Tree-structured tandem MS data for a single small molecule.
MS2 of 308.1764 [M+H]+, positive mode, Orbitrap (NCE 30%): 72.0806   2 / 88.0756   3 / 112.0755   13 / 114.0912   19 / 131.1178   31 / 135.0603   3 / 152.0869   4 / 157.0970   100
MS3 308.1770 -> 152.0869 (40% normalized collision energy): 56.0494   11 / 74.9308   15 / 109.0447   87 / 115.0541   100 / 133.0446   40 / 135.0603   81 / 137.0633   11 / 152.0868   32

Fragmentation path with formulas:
C16H23FN3O2+ -(C7H12N2O2)-> C9H11FN+
1. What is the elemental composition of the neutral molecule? C16H22FN3O2
2. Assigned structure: CN1CCOC(CNC(=O)NC2CC2c2cccc(F)c2)C1
